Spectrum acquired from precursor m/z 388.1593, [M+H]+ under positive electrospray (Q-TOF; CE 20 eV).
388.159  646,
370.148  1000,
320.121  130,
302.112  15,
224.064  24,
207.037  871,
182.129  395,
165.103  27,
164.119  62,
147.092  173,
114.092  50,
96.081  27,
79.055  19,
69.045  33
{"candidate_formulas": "C14H25N7O2S2 (+2.3 ppm), C19H19F2N5O2 (+3.5 ppm), C16H23ClF5N3 (+5.1 ppm), C14H28ClFN3O4P (+7.8 ppm); 93 CHNOPSFCl formulas within 10 ppm", "formula": "C19H19F2N5O2", "precursor_ion": "C19H20F2N5O2+", "smiles": "O=C(NC1CC(Cn2cccn2)CC1O)c1c[nH]nc1-c1c(F)cccc1F"}
